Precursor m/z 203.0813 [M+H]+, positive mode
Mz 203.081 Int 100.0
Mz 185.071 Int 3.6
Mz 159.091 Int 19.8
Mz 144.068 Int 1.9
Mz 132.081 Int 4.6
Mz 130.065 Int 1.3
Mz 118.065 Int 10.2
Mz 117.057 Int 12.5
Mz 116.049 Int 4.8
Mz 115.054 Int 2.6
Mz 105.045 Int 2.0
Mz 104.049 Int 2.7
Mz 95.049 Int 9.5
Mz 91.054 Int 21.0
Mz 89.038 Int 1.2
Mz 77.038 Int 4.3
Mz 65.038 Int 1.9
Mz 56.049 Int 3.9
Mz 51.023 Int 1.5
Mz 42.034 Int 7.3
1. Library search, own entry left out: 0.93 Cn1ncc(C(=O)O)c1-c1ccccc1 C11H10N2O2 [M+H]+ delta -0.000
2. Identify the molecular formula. C11H10N2O2
3. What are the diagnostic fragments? 77.038 = phenyl
4. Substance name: 1-methyl-3-phenyl-1H-pyrazole-5-carboxylic acid
5. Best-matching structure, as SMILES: Cn1nc(-c2ccccc2)cc1C(=O)O
6. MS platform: Orbitrap ID-X
7. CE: NCE 20/45/60 merged
